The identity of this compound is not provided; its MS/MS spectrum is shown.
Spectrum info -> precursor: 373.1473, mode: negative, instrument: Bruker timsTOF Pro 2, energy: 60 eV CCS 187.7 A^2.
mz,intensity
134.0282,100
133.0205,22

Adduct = [M-H]-
Formula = C22H19FN4O
Smiles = c1cccc(CN(Cc2cccnc2)C(=O)c2cc(F)cc3[nH]cnc23)c1C
